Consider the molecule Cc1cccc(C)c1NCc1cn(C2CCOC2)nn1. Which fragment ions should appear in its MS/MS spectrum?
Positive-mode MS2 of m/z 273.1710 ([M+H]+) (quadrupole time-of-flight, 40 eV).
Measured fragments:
65.039[18] / 67.055[32] / 77.040[20] C6H5+ / 78.035[15] / 80.050[12] / 93.058[28] / 94.066[77] / 105.070[21] C8H9+ / 106.066[39] C7H8N+ / 107.074[72] C7H9N+ / 120.081[20] C8H10N+ / 121.089[95] C8H11N+ / 122.097[100] C8H12N+ / 134.096[14] C9H12N+ / 143.073[30] / 144.081[15] / 145.076[19] / 158.097[38] / 159.093[40] / 160.100[46]
